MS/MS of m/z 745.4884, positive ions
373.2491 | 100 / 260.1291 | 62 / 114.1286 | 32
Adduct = [2M+H]+
Formula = C22H32N2O3
Fragments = 373.2491 C22H33N2O3+, 260.1291 C15H18NO3+, 114.1286 C7H16N+
Rdbe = 8
Smiles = CC(C)C1CCOC1C(=O)Nc1ccccc1C(=O)N(C)C1CCCCC1
Instrument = Bruker timsTOF Pro 2
Collision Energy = 20/40 eV combined
Ccs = 266.4
